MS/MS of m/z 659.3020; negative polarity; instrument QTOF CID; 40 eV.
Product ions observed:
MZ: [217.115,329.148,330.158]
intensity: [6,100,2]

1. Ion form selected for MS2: [2M-H]-
2. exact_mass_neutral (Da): 330.1555
3. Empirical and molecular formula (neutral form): C16H21F3N2O2
4. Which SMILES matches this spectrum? O=C(O)CCN1CCCN(Cc2ccc(C(F)(F)F)cc2)CC1
5. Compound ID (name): 3-(4-{[4-(trifluoromethyl)phenyl]methyl}-1,4-diazepan-1-yl)propanoic acid
